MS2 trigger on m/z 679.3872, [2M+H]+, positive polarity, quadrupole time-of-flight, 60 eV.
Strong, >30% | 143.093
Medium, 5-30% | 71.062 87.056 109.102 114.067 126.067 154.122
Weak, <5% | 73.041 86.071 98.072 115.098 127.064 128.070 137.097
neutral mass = 339.1907
formula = C15H25N5O4
fragments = 154.122 C9H16NO+; 143.093 C5H11N4O+; 126.067 C5H8N3O+; 114.067 C4H8N3O+; 109.102 C8H13+
groups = carboxylic acid, urea
smiles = CC(NC(=O)NCc1nc(N(C)C)no1)C1CC(C(=O)O)C1(C)C
